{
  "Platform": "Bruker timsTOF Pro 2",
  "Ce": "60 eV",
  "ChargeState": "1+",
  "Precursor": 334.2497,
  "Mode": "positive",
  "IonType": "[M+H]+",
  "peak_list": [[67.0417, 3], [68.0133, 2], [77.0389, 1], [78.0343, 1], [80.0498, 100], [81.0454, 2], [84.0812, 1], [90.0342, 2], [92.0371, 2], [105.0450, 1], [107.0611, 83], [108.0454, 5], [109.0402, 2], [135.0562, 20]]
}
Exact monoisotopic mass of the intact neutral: 333.2416. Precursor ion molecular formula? C19H32N3O2+. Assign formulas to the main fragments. 135.0562 C7H7N2O+; 108.0454 C6H6NO+; 107.0611 C6H7N2+; 80.0498 C5H6N+. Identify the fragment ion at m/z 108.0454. C6H6NO+. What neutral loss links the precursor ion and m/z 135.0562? C12H25NO. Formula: C19H31N3O2. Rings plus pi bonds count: 6. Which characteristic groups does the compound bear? amide; piperidine; pyrazole. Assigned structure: CCCOC1CCCN(C(=O)c2cnn(C(C)CC)c2C2CC2)C1.
